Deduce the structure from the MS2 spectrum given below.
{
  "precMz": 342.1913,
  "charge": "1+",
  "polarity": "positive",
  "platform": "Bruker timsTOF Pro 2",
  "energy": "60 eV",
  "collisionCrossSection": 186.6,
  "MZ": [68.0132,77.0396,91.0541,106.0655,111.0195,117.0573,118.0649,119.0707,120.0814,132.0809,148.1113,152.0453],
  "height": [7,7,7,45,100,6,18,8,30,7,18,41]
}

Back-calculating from [M+H]+, 342.1913 - 1.0073 yields a neutral mass of 341.1840 Da.
The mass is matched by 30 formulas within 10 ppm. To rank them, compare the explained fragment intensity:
C18H23N5O2 -3.4 ppm, 100%
C15H24FN5O3 -6.7 ppm, 100%
C16H28N3O3P -8.2 ppm, 100%
C13H23N7O4 +8.4 ppm, 100%
Equally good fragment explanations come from C18H23N5O2 and C13H23N7O4. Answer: C18H23N5O2, with -3.4 ppm error and RDBE 10.
Interpretation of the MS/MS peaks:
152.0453 C6H6N3O2+, loss of C12H18N2
148.1113 C10H14N+, loss of C8H10N4O2
132.0809 C9H10N+, loss of C9H14N4O2
120.0814 C8H10N+, loss of C10H14N4O2
118.0649 C8H8N+, loss of C10H16N4O2
106.0655 C7H8N+, loss of C11H16N4O2
91.0541 C7H7+, loss of C11H17N5O2
77.0396 C6H5+, loss of C12H19N5O2; phenyl
68.0132 C3H2NO+, loss of C15H22N4O
Likely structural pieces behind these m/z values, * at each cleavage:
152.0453 *C(=O)Nc1cc(OC)ncn1
148.1113 *C(CC)CN(*)c1ccccc1
132.0809 *CCN(C*)c1ccccc1
77.0396 *c1ccccc1
Taken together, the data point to CCC1CN(c2ccccc2)CCN1C(=O)Nc1cc(OC)ncn1 (C18H23N5O2).
